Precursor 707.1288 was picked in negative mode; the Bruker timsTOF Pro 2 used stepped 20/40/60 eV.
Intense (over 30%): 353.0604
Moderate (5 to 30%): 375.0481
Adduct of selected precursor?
[2M-H]-
Based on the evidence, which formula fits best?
C15H15FN2O5S
